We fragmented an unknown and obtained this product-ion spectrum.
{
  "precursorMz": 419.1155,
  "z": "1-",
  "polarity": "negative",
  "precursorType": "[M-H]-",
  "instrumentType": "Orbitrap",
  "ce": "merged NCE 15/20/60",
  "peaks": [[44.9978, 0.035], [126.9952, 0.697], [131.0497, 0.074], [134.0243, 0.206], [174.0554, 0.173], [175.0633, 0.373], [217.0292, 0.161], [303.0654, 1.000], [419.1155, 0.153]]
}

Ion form [M-H]-; neutral M computed as 419.1155 + 1.0073 = 420.1228.
Taking C24H21ClN2O3 from the 113 candidates at 5 ppm (-3.1 ppm error, RDBE 15).
Assign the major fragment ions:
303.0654 C16H14ClNO3-, loss of C8H6N
174.0554 C10H8NO2-, loss of C14H12ClNO
134.0243 C7H4NO2-, loss of C17H16ClNO
131.0497 C9H7O-, loss of C15H13ClN2O2
126.9952 C6H4ClO-, loss of C18H16N2O2
Product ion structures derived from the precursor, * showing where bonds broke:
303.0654 *Oc1ccc(NC(=O)C(C)(C)Oc2ccc(Cl)cc2)cc1
134.0243 *Oc1ccc(NC(*)=O)cc1
131.0497 *c1ccc(OC(*)(C)C)cc1
126.9952 *Oc1ccc(Cl)cc1
Thus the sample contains AMPK activator 4 (C24H21ClN2O3), drawn as CC(C)(Oc1ccc(Cl)cc1)C(=O)Nc1ccc(OCc2ccc(C#N)cc2)cc1.
